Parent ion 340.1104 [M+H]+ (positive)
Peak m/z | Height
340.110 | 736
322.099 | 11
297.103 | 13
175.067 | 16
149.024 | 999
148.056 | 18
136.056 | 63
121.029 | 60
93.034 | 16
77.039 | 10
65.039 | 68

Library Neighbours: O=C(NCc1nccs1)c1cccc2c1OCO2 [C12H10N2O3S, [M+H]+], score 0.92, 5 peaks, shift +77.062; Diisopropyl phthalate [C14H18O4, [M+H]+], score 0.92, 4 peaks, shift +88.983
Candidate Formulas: C10H16ClF2N7O2 (+2.7 ppm), C18H14FN3O3 (+3.6 ppm), C15H18FN3O3S (-6.4 ppm), C12H15FN7O2P (+6.6 ppm); 74 CHNOPSFCl formulas within 10 ppm
Formula: C18H14FN3O3
Fragments: 149.024 C8H5O3+; 121.029 C7H5O2+; 65.039 C5H5+
Smiles: Cc1c(NC(=O)c2cccc3c2OCO3)cnn1-c1ccccc1F
Instrument: Bruker timsTOF Pro 2
Collision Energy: stepped 20/40/60 eV
Ccs: 179.8
